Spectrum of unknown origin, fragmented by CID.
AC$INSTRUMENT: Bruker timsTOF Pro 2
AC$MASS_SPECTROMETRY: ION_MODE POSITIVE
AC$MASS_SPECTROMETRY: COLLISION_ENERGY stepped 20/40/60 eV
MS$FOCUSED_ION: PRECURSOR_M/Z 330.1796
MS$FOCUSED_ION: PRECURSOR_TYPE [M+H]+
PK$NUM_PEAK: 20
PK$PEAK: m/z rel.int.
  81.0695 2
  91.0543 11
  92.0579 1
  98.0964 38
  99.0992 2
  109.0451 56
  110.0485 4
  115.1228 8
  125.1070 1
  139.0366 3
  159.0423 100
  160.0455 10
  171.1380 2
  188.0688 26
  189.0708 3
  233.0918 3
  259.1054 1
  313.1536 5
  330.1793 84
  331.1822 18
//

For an [M+H]+ ion, the uncharged species has mass 330.1796 - 1.0073 = 329.1723 Da.
10 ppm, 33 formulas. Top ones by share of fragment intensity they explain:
C11H28FN5OS2 +1.2 ppm, 65%
C11H28N3O6P +2.3 ppm, 64%
C16H22F3N3O +2.5 ppm, 91%
C14H19N9O +3.2 ppm, 70%
The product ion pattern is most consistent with C16H22F3N3O (mass error +2.5 ppm, RDBE 6).
Formulas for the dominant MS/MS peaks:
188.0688 C9H9F3N+, loss of C7H14N2O
159.0423 C8H6F3+, loss of C8H17N3O
115.1228 C6H15N2+, loss of C10H8F3NO
98.0964 C6H12N+, loss of C10H11F3N2O
91.0543 C7H7+, loss of C9H16F3N3O; benzyl/tropylium
What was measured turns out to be CC1CC(N)CCN1C(=O)CNC(c1ccccc1)C(F)(F)F, i.e. C16H22F3N3O.
